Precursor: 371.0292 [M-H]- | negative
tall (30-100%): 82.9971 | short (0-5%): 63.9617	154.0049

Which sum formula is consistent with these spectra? C15H17ClN2O3S2. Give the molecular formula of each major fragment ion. 82.9971 C4H3S-. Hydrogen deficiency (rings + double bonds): 8. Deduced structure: O=S(=O)(c1cc(NCc2cccs2)ccc1Cl)N1CCOCC1. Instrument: Bruker timsTOF Pro 2. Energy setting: 60 eV. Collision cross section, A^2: 180.8.
